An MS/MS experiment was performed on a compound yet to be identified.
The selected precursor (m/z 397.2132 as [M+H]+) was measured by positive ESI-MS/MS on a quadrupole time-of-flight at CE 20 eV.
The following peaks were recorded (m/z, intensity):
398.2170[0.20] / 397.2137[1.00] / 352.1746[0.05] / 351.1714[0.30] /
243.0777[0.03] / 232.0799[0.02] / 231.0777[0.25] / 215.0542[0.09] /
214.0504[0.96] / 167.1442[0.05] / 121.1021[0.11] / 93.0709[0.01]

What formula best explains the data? C23H28N2O4
Substructures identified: amide; benzene ring; furan
SMILES: CCOC1CC(NC(=O)c2cccc(NC(=O)c3ccco3)c2)C12CCCCC2
Identified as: N-[3-({3-ethoxyspiro[3.5]nonan-1-yl}carbamoyl)phenyl]furan-2-carboxamide
